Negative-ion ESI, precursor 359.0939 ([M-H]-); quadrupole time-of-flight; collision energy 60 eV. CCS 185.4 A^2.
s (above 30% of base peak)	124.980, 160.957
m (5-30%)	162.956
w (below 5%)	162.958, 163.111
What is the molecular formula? C16H22Cl2N2O3
Suggested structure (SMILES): CC(Oc1ccc(Cl)cc1Cl)C(=O)N(C)CC(=O)NC(C)(C)C
Compound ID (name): N-[(tert-butylcarbamoyl)methyl]-2-(2,4-dichlorophenoxy)-N-methylpropanamide
